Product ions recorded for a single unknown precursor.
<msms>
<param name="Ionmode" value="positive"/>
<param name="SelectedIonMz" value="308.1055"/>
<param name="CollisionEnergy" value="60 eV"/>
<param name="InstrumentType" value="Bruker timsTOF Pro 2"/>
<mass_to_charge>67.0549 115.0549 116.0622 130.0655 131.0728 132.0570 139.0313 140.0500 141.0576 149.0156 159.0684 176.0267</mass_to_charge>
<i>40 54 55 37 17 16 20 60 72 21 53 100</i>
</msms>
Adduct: [M+H]+
Neutral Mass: 307.0975
Precursor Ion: C16H19ClNO3+
Fragments: 176.0267 C10H7ClN+, 159.0684 C10H9NO+, 141.0576 C10H7N+, 140.0500 C10H6N+, 130.0655 C9H8N+, 116.0622 C9H8+, 115.0549 C9H7+, 67.0549 C5H7+
Formula: C16H18ClNO3
Rdbe: 8
Groups: carboxylic acid, amide, benzene ring, aryl chloride
Smiles: O=C(O)C1(C(=O)N2CCc3ccc(Cl)cc3C2)CCCC1
